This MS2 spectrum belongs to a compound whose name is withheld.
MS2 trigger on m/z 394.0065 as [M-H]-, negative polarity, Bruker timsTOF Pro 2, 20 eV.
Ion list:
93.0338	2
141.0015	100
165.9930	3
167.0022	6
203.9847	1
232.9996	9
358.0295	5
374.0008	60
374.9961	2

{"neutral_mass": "395.0143", "formula": "C16H11ClFN3O4S", "smiles": "Nc1cc(OC(=O)c2ccc(F)cc2Cl)nn1S(=O)(=O)c1ccccc1", "name": "5-amino-1-(benzenesulfonyl)-1H-pyrazol-3-yl 2-chloro-4-fluorobenzoate"}
